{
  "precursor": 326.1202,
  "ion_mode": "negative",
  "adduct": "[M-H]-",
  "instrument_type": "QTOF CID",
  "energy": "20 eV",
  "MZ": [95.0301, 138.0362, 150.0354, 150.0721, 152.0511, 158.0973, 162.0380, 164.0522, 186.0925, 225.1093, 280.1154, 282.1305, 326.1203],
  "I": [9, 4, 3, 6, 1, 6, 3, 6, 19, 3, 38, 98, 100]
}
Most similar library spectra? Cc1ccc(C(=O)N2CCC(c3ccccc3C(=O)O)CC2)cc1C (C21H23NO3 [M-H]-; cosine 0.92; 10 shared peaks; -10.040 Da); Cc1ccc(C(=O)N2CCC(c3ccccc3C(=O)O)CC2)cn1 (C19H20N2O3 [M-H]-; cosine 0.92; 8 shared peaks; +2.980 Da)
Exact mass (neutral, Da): 327.1271
Which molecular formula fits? C19H18FNO3
Annotated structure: O=C(O)c1ccccc1C1CCN(C(=O)c2ccc(F)cc2)CC1
